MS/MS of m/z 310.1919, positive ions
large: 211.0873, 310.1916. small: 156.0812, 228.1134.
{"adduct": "[M+H]+", "neutral_mass": "309.1841", "formula": "C19H23N3O", "fragments": "211.0873 C13H11N2O+", "groups": "amide; aniline nitrogen; benzene ring; pyridine", "smiles": "O=C(NC1CCCCC1)c1cccc(NCc2ccccn2)c1", "instrument": "Bruker timsTOF Pro 2", "collision_energy": "20 eV", "ccs": "183.4"}
